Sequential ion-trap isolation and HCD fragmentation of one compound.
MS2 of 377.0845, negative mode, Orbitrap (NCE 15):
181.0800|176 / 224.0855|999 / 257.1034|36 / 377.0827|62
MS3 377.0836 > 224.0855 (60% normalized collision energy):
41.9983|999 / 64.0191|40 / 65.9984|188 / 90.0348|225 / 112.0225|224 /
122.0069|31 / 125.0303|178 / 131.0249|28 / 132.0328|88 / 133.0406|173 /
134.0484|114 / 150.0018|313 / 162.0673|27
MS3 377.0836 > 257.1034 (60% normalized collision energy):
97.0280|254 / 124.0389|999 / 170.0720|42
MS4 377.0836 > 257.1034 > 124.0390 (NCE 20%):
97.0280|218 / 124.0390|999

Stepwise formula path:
C17H18ClN4O2S- -(C7H4ClNO)-> C10H14N3OS-
Which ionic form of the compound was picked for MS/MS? [M-H]-
State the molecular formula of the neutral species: C17H19ClN4O2S
Elucidated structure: c12c(sc(NC(=O)Nc3ccc(Cl)cc3)c1C(N)=O)CN(CC)CC2
Library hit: PROTO-1
